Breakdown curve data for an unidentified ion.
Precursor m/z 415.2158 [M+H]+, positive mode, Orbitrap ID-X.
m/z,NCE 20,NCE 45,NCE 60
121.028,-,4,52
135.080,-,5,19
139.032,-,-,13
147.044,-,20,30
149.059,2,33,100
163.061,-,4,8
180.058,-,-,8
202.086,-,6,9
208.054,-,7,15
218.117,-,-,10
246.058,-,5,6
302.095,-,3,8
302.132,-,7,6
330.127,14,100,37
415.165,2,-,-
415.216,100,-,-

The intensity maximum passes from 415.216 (C22H31N4O2S+) at low energy to 149.059 (C9H9O2+) at high energy.
Question: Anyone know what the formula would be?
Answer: C22H30N4O2S
Question: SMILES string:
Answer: CCOc1ccc(C(=O)N2CCN(c3nc(CN4CCCCC4)cs3)CC2)cc1
Question: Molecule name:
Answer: 1-(4-ETHOXYBENZOYL)-4-{4-[(PIPERIDIN-1-YL)METHYL]-1,3-THIAZOL-2-YL}PIPERAZINE
